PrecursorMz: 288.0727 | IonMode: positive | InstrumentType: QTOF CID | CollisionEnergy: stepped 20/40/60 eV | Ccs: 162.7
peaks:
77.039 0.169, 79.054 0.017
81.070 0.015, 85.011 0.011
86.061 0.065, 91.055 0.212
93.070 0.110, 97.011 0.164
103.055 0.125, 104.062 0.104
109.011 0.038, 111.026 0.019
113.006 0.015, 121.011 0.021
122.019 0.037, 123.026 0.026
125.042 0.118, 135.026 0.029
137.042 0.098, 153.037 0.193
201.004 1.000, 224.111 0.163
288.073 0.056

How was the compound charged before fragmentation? [M+H]+. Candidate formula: C12H17NO3S2. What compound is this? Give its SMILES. CC1(c2ccc(S(=O)(=O)N3CCOCC3)s2)CC1.
